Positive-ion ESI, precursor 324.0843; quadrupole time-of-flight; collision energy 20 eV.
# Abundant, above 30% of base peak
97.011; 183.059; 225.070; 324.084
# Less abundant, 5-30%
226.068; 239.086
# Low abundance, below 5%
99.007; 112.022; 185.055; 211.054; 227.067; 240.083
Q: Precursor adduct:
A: [M+H]+
Q: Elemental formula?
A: C14H17N3O2S2
Q: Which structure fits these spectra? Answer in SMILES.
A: O=C(CN1CCOC(c2nccs2)C1)NCc1cccs1
